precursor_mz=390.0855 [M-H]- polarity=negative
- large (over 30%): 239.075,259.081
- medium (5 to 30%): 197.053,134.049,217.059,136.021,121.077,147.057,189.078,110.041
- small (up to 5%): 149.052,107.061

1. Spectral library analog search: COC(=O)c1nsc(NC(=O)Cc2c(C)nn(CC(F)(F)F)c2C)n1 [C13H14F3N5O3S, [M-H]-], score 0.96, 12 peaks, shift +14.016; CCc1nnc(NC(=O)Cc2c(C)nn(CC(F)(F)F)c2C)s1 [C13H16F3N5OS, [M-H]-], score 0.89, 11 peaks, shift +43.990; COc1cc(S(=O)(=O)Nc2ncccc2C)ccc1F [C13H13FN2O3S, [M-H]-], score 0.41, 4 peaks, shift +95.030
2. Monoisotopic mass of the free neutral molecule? 391.0926
3. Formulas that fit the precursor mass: C14H16F3N5O3S (+0.5 ppm), C17H18FN5OS2 (-2.3 ppm), C13H22N5O3PS2 (+6.7 ppm); 160 CHNOPSFCl formulas within 10 ppm
4. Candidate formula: C14H16F3N5O3S
5. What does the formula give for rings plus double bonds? 8
6. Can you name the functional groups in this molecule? ester; amide; pyrazole; trifluoromethyl
7. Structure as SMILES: CCOC(=O)c1nnc(NC(=O)Cc2c(C)nn(CC(F)(F)F)c2C)s1
8. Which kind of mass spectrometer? Bruker timsTOF Pro 2
9. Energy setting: 60 eV
10. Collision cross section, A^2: 195.0
